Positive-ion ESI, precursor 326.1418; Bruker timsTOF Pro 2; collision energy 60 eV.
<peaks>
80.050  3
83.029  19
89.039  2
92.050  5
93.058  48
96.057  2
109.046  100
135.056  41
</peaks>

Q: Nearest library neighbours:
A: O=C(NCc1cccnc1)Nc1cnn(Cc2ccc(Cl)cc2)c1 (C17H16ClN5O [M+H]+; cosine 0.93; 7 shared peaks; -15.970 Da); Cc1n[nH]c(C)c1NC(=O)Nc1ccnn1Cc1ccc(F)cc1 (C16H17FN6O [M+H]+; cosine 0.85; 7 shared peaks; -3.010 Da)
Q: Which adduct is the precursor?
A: [M+H]+
Q: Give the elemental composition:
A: C17H16FN5O
Q: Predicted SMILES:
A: O=C(NCc1cccnc1)Nc1ccnn1Cc1ccccc1F
